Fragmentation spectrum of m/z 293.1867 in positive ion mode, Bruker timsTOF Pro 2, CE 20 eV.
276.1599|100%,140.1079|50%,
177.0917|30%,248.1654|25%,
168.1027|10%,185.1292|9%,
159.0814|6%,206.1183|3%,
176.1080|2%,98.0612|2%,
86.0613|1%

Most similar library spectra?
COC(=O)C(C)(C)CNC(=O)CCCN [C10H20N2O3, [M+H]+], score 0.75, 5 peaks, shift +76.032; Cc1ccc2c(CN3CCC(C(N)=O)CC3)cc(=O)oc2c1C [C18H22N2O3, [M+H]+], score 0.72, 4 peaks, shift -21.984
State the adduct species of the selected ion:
[M+H]+
Computed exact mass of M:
292.1787
Possible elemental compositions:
C13H25FN2O4 (-1.4 ppm), C16H24N2O3 (+2.5 ppm), C14H29O4P (-3.2 ppm), C11H25ClN6O (+5.4 ppm), C11H22F2N6O (-9.9 ppm); 14 CHNOPSFCl formulas within 10 ppm
Empirical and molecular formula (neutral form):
C16H24N2O3
Losses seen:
H3N (ammonia) to 276.1599; CH3NO (formamide (or NH3 + CO)) to 248.1654
Unsaturation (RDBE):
6
Annotation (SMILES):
Cc1ccccc1OCCCC(=O)NCC(C)(C)C(N)=O
